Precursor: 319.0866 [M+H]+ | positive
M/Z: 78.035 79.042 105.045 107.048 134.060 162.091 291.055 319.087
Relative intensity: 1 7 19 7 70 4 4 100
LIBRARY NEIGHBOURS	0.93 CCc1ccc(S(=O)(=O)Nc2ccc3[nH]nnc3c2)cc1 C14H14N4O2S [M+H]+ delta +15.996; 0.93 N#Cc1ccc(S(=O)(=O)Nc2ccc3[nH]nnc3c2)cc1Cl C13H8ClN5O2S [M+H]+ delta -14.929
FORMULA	C14H14N4O3S
FRAGMENTS	291.055 C12H11N4O3S+; 107.048 C7H7O+
NEUTRAL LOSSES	C2H4 (ethylene) to 291.055
SMILES	O=S(=O)(Nc1ccc2[nH]nnc2c1)c1cccc(OCC)c1
NAME	N-(1H-1,2,3-benzotriazol-5-yl)-3-ethoxybenzene-1-sulfonamide
INSTRUMENT	Bruker timsTOF Pro 2
COLLISION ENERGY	20/40/60 eV combined
CCS	181.1
